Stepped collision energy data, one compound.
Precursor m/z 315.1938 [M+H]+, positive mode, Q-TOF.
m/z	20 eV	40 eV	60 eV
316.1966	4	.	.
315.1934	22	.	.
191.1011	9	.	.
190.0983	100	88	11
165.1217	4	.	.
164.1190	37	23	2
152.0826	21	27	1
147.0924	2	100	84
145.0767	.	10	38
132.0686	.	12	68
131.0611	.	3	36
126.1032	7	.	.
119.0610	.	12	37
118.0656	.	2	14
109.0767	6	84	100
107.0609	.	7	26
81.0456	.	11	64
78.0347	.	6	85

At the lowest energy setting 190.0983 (C10H12N3O+) is the base peak; at the highest, 109.0767 (C6H9N2+) is.
Q: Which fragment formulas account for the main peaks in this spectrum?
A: 190.0983 C10H12N3O+, 164.1190 C9H14N3+, 152.0826 C7H10N3O+, 147.0924 C9H11N2+, 145.0767 C9H9N2+, 132.0686 C8H8N2+, 131.0611 C8H7N2+, 119.0610 C7H7N2+
Q: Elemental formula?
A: C16H22N6O
Q: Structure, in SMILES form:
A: c1ccnc(N2CCC(NC(=O)NCCCn3cccn3)C2)c1
